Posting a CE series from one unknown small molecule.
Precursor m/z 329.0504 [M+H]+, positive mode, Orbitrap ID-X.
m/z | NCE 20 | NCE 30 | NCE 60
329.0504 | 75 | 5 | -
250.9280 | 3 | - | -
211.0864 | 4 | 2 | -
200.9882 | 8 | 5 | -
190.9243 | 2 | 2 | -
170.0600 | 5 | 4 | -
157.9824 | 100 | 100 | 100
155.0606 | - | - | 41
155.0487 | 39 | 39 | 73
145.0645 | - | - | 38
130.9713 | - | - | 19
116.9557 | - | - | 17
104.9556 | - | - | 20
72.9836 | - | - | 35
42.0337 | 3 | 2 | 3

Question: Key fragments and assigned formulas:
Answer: 157.9824 C6H5ClNS+, 155.0487 C11H7O+, 116.9557 C4H2ClS+
Question: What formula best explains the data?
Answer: C17H13ClN2OS
Question: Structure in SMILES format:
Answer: CC(=NNC(=O)c1cccc2ccccc12)c1ccc(Cl)s1
